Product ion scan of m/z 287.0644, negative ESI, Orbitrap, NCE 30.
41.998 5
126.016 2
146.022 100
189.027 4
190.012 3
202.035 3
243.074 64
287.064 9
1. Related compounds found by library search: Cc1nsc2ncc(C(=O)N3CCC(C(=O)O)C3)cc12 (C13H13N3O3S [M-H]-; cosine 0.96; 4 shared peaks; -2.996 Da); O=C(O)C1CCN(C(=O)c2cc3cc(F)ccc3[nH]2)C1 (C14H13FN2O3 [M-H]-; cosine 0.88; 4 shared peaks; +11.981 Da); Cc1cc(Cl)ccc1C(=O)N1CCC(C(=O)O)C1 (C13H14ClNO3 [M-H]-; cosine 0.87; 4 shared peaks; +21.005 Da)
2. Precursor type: [M-H]-
3. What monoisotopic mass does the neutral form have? 288.0722
4. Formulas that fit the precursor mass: C11H22Cl2O2S (-0.3 ppm), C10H8N8O3 (-0.9 ppm), C12H11F3N2O3 (-1.7 ppm), C15H10F2N2O2 (+2.2 ppm), C7H14F2N4O4S (+4.5 ppm); 24 CHNOPSFCl formulas within 5 ppm
5. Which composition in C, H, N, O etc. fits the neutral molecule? C12H11F3N2O3
6. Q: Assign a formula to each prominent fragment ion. 243.074 C11H10F3N2O-, 146.022 C6H3F3N-, 41.998 CNO-
7. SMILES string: O=C(O)C1CCN(C(=O)c2ccc(C(F)(F)F)cn2)C1
